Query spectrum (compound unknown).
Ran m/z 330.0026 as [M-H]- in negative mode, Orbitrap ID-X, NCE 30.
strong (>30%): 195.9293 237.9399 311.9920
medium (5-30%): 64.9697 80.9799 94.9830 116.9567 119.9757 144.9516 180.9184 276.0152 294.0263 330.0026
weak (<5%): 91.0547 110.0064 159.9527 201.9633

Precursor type [M-H]-; M(neutral) = 330.0026 + 1.0073 = 331.0099 Da.
Candidate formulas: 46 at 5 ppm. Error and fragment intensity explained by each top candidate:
C12H14NO4PS2 -0.9 ppm, 91%
C13H14ClNO3S2 -1.5 ppm, 97%
C11H14Cl2F2NO2P -2.6 ppm, 74%
C8H11F2N3O5S2 -2.8 ppm, 64%
m/z 276.0152 unexplained by C12H14NO4PS2; explained by C13H14ClNO3S2 as C13H10NO2S2-.
C13H14ClNO3S2 explains the most fragment signal, so it is taken as the formula (-1.5 ppm, 7 rings plus double bonds).
The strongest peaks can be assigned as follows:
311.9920 C13H11ClNO2S2-, loss of water (H2O)
276.0152 C13H10NO2S2-, loss of ClH3O
237.9399 C6H5ClNO3S2-, loss of toluene (C7H8)
195.9293 C4H3ClNO2S2-, loss of C9H10O
180.9184 C4H2ClO2S2-, loss of C9H11NO
Substructure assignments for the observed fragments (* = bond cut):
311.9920 *C(CNS(=O)(=O)c1ccc(Cl)s1)Cc1ccccc1
276.0152 *c1ccc(S(=O)(=O)NCC(*)Cc2ccccc2)s1
237.9399 *C(O)CNS(=O)(=O)c1ccc(Cl)s1
195.9293 *NS(=O)(=O)c1ccc(Cl)s1
Taken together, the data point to O=S(=O)(NCC(O)Cc1ccccc1)c1ccc(Cl)s1 (C13H14ClNO3S2).
